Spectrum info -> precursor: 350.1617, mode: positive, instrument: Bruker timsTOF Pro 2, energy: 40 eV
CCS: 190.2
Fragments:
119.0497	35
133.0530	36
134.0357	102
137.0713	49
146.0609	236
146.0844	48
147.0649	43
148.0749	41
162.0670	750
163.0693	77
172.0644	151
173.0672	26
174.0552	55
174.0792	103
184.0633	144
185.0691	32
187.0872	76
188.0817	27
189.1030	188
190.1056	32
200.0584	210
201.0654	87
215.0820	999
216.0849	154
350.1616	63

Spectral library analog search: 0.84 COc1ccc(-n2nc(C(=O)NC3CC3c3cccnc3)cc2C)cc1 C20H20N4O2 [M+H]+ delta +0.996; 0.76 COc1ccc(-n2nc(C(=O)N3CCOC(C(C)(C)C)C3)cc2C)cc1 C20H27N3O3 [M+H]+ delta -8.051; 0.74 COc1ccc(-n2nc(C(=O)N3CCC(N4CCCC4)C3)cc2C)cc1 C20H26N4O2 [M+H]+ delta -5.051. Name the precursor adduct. [M+H]+. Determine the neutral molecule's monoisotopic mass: 349.1539. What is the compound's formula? C19H19N5O2. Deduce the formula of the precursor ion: C19H20N5O2+. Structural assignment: COc1ccc(-n2nc(C(=O)Nc3cnc(C4CC4)nc3)cc2C)cc1.
